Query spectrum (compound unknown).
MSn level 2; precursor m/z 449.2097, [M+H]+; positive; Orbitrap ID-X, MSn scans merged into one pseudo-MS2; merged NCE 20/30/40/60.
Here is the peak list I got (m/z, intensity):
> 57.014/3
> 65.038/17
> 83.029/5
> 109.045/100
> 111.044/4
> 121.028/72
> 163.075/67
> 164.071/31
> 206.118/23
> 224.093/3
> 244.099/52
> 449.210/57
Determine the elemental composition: C24H25FN6O2. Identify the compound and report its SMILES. CC(C)Oc1ccc(C(=O)NCCn2ncc3c(NCc4ccc(F)cc4)ncnc32)cc1.
